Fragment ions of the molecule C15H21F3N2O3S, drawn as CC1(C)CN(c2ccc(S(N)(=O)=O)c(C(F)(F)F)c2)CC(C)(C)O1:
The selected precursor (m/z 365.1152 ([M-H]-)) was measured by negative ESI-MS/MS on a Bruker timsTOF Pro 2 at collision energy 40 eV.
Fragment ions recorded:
* 365.115,100
* 301.153,50
* 183.987,30
* 77.965,30
* 286.142,17
* 183.093,15
* 203.994,14
* 168.069,10
* 253.045,8
* 261.141,6
* 267.061,5
Collision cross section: 190.3
